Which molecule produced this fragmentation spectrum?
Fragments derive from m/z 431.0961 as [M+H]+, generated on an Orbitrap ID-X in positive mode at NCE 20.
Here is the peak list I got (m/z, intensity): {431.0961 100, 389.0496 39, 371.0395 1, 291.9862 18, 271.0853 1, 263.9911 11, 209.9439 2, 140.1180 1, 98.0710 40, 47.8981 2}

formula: C17H23ClN4O3S2
smiles: N1(S(=O)(=O)c2ccc(Cl)s2)CCC(C(=O)Nc2cc(C)nn2C(C)C)CC1
